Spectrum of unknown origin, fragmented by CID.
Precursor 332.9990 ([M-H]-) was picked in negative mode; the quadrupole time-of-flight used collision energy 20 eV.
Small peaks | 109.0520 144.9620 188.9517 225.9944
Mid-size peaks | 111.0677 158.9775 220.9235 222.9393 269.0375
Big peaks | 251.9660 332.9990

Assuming [M-H]-, what neutral mass results? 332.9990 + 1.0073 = 334.0063 Da.
Even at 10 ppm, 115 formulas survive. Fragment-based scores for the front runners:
C11H12Cl2N4O2S +1.4 ppm, 100%
C7H13ClFN4O4PS -1.5 ppm, 100%
C10H12ClN4O3PS +1.9 ppm, 100%
C8H13Cl2FN4O3S -2.0 ppm, 100%
C9H11ClN6O2S2 -3.2 ppm, 100%
C11H12Cl2N4O2S and C9H11ClN6O2S2 tie on the fragments. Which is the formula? C11H12Cl2N4O2S (+1.4 ppm, RDBE 7).
Diagnostic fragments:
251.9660 C8H8Cl2NO2S-, loss of C3H3N3
222.9393 C7H5Cl2O2S-, loss of C4H6N4
220.9235 C7H3Cl2O2S-, loss of C4H8N4
158.9775 C7H5Cl2-, loss of C4H6N4O2S
111.0677 C4H7N4-, loss of C7H4Cl2O2S
Substructure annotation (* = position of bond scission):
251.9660 *N(C)S(=O)(=O)Cc1ccc(Cl)c(Cl)c1
222.9393 *S(=O)(=O)Cc1ccc(Cl)c(Cl)c1
220.9235 *S(=O)(=O)Cc1ccc(Cl)c(Cl)c1
158.9775 *Cc1ccc(Cl)c(Cl)c1
In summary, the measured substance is CN(Cc1nnc[nH]1)S(=O)(=O)Cc1ccc(Cl)c(Cl)c1, of composition C11H12Cl2N4O2S.
